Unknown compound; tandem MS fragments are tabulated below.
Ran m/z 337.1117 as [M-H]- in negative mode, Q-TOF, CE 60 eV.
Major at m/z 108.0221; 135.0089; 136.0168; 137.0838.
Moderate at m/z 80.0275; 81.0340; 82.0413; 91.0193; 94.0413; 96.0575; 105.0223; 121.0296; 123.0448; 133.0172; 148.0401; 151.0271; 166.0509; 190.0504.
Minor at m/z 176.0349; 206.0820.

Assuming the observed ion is [M-H]-, M is 337.1117 + 1.0073 = 338.1190 Da.
formula_candidates=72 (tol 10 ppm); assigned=C15H16F2N4O3; error=-0.2 ppm; rdbe=9
What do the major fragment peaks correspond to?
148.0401 C8H6NO2-, loss of C7H9F2N3O
137.0838 C6H9N4-, loss of C9H6F2O3
121.0296 C7H5O2-, loss of C8H10F2N4O
91.0193 C6H3O-, loss of C9H12F2N4O2
81.0340 C5H5O-, loss of C10H10F2N4O2
Product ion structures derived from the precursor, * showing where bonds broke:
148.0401 *NC(=O)c1ccc(OC)cc1*
137.0838 *NC1CCc2ncnn2C1
121.0296 *Oc1cc(OC)ccc1*
Which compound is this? 2-(difluoromethoxy)-4-methoxy-N-{5H,6H,7H,8H-[1,2,4]triazolo[1,5-a]pyridin-6-yl}benzamide, C15H16F2N4O3, SMILES COc1ccc(C(=O)NC2CCc3ncnn3C2)c(OC(F)F)c1.
